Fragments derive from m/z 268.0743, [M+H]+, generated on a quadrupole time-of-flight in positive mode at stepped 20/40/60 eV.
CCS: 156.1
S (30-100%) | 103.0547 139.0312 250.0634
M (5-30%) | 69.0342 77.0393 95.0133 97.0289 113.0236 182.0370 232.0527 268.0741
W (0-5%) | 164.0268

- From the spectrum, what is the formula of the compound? C13H14ClNO3
- Which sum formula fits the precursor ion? C13H15ClNO3+
- Enter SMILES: O=C(O)C1(C(=O)NCCc2ccccc2Cl)CC1
- Molecule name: 1-{[2-(2-chlorophenyl)ethyl]carbamoyl}cyclopropane-1-carboxylic acid
